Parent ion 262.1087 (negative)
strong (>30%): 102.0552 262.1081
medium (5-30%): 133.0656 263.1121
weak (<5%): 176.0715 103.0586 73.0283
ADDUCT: [M-H]-
FORMULA: C14H17NO4
PRECURSOR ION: C14H16NO4-
NAME: 3-[(3,4-dihydro-2H-1-benzopyran-4-yl)formamido]-2-methylpropanoic acid
SMILES: c1cccc2c1C(C(=O)NCC(C)C(=O)O)CCO2
INSTRUMENT: Bruker timsTOF Pro 2
COLLISION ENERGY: 20/40/60 eV combined
CCS: 231.6
